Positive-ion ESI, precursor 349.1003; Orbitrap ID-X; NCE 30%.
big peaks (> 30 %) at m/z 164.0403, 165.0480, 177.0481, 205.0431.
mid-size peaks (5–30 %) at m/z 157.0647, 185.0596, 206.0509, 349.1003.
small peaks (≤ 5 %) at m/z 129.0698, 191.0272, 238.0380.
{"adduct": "[M+H]+", "precursor_ion": "C20H17N2O2S+", "formula": "C20H16N2O2S", "groups": "amide; benzene ring; thiazole", "smiles": "Cc1cccc2sc(NC(=O)COc3ccc4ccccc4c3)nc12"}
